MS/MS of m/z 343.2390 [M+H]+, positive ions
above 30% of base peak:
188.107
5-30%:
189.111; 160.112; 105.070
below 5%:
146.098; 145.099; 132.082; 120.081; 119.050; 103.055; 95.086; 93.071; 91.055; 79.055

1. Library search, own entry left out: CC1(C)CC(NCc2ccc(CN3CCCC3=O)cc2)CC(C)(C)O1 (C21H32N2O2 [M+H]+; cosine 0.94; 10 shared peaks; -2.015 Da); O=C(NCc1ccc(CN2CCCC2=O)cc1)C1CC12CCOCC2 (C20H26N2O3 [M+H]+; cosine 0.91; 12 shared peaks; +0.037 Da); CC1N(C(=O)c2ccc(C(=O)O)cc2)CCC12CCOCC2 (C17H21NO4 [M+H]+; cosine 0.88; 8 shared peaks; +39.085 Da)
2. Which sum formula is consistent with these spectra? C21H30N2O2
3. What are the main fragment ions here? 188.107 C12H14NO+; 160.112 C11H14N+; 132.082 C9H10N+; 105.070 C8H9+; 93.071 C7H9+
4. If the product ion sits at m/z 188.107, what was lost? C9H17NO
5. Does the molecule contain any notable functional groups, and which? lactam; secondary amine; benzene ring
6. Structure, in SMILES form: O=C1CCCN1Cc1ccc(CNC2CCOCC23CCCC3)cc1
7. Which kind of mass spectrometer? Bruker timsTOF Pro 2
8. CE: 40 eV
